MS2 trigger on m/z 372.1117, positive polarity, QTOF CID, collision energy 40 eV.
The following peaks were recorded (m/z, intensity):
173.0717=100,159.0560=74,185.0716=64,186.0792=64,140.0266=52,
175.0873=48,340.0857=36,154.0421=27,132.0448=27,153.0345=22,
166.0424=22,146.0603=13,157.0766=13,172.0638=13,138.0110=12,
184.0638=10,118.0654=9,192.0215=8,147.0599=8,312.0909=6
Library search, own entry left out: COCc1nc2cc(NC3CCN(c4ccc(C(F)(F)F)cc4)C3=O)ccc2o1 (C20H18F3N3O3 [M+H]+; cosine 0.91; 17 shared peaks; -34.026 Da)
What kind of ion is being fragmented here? [M+H]+
Possible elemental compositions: C12H23ClF4NO3P (+1.1 ppm), C19H18ClN3O3 (+2.0 ppm), C10H23ClN7O2PS (-4.3 ppm), C12H23ClFN5OS2 (+7.5 ppm); 113 CHNOPSFCl formulas within 10 ppm
Which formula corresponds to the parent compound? C19H18ClN3O3
Can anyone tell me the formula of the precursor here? C19H19ClN3O3+
For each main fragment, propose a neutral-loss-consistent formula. 185.0716 C11H9N2O+; 175.0873 C10H11N2O+; 173.0717 C10H9N2O+; 159.0560 C9H7N2O+; 140.0266 C7H7ClN+
SMILES: COCc1nc2cc(NC3CCN(c4ccc(Cl)cc4)C3=O)ccc2o1
Identified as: 1-(4-chlorophenyl)-3-{[2-(methoxymethyl)-1,3-benzoxazol-5-yl]amino}pyrrolidin-2-one
